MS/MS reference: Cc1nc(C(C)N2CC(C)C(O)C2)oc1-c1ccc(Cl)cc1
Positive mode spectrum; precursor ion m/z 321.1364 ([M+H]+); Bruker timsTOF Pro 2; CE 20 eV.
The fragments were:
[321.136, 4]
[220.053, 100]
[151.031, 10]
[128.107, 88]
[102.092, 6]
Ion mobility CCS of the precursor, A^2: 182.7
